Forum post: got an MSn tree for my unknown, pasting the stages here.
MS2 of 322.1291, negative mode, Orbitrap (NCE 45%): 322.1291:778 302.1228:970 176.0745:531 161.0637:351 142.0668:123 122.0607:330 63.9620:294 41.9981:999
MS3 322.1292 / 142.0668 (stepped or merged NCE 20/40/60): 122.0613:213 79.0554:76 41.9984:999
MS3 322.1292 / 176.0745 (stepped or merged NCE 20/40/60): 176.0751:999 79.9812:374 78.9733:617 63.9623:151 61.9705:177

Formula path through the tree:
C14H22F2NO3S-, minus C7H13FO2S gives C7H9FNO-
C14H22F2NO3S-, minus C7H8F2O gives C7H14NO2S-
{"adduct": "[M-H]-", "formula": "C14H23F2NO3S", "smiles": "C(C1CCCCC1)S(=O)(=O)NC(=O)C1CCCC1C(F)F"}
